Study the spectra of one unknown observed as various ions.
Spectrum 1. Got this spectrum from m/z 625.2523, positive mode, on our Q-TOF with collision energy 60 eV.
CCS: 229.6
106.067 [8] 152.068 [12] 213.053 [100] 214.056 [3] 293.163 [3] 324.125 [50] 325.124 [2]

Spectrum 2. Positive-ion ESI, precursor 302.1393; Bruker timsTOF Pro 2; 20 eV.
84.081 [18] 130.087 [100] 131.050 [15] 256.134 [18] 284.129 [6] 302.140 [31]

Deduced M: 301.1315 from 625.2523 as [2M+Na]+, 301.1320 from 302.1393 as [M+H]+.
- Identify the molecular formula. C17H19NO4
- Fragment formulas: from the [2M+Na]+ precursor, 152.068 C6H11NNaO2+, 106.067 C7H8N+
- Common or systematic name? 1-[3-(1-benzofuran-2-yl)propanoyl]piperidine-2-carboxylic acid
- Please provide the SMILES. C1(C(=O)O)CCCCN1C(=O)CCc1cc2ccccc2o1
